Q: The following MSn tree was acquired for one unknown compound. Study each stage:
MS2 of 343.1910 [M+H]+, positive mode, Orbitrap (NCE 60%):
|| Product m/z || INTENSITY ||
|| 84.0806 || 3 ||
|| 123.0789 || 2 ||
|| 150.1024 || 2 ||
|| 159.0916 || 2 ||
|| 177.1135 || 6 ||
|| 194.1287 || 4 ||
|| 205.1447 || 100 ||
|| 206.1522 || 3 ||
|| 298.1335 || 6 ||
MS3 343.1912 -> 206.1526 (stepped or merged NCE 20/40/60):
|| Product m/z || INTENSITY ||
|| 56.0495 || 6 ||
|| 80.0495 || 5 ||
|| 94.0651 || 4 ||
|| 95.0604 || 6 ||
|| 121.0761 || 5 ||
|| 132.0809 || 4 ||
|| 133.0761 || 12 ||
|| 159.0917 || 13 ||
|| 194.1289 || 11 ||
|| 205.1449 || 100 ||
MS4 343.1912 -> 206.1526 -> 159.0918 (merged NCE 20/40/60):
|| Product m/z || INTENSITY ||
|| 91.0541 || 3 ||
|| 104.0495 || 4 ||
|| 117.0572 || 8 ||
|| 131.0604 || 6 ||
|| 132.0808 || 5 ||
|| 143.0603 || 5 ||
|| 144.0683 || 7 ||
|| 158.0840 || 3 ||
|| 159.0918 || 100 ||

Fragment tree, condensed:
C14H27N6O2S+ -(C3H9N2O2S)-> C11H18N4+ -(CH7N2)-> C10H11N2+
Deduce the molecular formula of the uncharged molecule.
C14H26N6O2S
Canonical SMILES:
Cc1cc(N2CCCCC2)nc(NCCNS(=O)(=O)N(C)C)n1
